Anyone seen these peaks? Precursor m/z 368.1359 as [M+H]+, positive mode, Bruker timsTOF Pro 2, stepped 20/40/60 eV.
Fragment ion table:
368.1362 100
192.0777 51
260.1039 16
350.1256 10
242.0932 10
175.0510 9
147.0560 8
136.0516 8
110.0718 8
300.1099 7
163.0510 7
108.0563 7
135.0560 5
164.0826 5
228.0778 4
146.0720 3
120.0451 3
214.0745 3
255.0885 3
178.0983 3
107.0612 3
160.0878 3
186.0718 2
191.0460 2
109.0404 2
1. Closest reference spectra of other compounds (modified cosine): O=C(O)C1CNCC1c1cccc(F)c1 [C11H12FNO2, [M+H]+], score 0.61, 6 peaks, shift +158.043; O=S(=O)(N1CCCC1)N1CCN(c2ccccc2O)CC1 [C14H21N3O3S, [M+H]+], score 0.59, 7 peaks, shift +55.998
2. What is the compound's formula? C18H17N5O4
3. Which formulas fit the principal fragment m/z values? 350.1256 C18H16N5O3+, 192.0777 C9H10N3O2+, 175.0510 C9H7N2O2+, 147.0560 C8H7N2O+, 136.0516 C6H6N3O+
4. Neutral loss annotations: H2O (water) to 350.1256
5. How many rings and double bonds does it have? 13
6. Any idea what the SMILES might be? O=C(CCc1nc(-c2ccoc2)no1)Nc1ccc(NC(=O)C2CC2)nc1
7. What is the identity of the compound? N-(5-{3-[3-(furan-3-yl)-1,2,4-oxadiazol-5-yl]propanamido}pyridin-2-yl)cyclopropanecarboxamide
